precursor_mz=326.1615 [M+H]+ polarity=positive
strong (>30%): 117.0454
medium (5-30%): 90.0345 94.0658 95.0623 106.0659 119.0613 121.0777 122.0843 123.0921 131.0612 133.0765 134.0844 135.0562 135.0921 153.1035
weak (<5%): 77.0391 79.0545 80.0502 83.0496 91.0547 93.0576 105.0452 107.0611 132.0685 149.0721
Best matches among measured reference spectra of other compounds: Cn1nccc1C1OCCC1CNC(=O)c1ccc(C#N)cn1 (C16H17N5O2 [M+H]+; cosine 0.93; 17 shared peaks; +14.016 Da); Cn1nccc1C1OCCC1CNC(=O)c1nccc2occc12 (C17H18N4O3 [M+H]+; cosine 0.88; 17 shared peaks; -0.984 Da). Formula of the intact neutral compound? C17H19N5O2. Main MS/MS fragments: 135.0562 C7H7N2O+; 122.0843 C7H10N2+; 121.0777 C7H9N2+; 119.0613 C7H7N2+; 117.0454 C7H5N2+; 106.0659 C7H8N+; 95.0623 C5H7N2+; 90.0345 C6H4N+. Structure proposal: Cc1nc(C(=O)NCC2CCOC2c2ccnn2C)ccc1C#N. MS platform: Bruker timsTOF Pro 2. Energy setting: 60 eV. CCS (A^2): 183.3.
